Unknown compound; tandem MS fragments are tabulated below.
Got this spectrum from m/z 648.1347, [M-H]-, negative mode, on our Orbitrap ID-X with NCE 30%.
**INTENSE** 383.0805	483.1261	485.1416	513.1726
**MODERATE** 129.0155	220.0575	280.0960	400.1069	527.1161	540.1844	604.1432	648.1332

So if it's [M-H]-, the molecule itself is 648.1347 + 1.0073 = 649.1420 Da.
Formula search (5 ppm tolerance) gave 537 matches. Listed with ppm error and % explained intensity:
C24H30F2N5O10PS +0.1 ppm, 100%
C26H27F3N9O2PS2 +0.1 ppm, 100%
C28H25FN9O5PS -0.2 ppm, 100%
C31H25F2N5O7S -3.5 ppm, 100%
Fragment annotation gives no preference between C31H25F2N5O7S and C24H30F2N5O10PS; C31H25F2N5O7S is the formula (-3.5 ppm, RDBE 21).
Interpretation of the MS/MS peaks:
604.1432 C30H24F2N5O5S-, loss of carbon dioxide (CO2)
129.0155 C6H3F2O-, loss of C25H21N5O6S
Substructures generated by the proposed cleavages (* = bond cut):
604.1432 *c1cc(Nc2c(S(=O)(=O)NC3CC3)cnc3cc(-c4cnc(OC)nc4OC)ccc23)cc(Oc2cc(F)cc(F)c2)c1
129.0155 *Oc1cc(F)cc(F)c1
This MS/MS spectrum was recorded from COc1ncc(-c2ccc3c(Nc4cc(Oc5cc(F)cc(F)c5)cc(C(=O)O)c4)c(S(=O)(=O)NC4CC4)cnc3c2)c(OC)n1, which has the formula C31H25F2N5O7S.
